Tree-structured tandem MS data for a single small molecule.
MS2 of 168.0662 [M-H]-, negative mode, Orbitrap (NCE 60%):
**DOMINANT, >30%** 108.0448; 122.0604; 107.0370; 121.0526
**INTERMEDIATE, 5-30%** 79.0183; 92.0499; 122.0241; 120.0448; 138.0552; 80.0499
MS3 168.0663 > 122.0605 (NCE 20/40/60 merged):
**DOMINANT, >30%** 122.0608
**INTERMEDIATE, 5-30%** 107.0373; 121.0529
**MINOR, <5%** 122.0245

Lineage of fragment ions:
C8H10NO3- -(CH2O2)-> C7H8NO-
Proposed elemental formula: C8H11NO3
Compound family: Organoheterocyclic compounds > Pyridines and derivatives > Pyridoxines
Annotated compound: pyridoxine
Molecular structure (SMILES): Cc1ncc(CO)c(CO)c1O
Known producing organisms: Homo sapiens, Escherichia coli
